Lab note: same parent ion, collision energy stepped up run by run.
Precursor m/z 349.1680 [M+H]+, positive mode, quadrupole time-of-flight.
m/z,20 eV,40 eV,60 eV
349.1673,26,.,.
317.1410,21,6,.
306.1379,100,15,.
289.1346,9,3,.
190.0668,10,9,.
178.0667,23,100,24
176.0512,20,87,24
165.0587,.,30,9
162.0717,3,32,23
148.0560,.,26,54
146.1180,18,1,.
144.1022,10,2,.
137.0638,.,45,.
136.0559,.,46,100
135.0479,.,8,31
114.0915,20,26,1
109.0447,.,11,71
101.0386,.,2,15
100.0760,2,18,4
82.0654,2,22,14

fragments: 317.1410 C16H18FN4O2+, 146.1180 C7H16NO2+, 114.0915 C6H12NO+, 109.0447 C7H6F+, 100.0760 C5H10NO+, 82.0654 C5H8N+
formula: C17H21FN4O3
smiles: COCC1CC(OC)CN1C(=O)c1cn(-c2cc(C)cc(F)c2)nn1
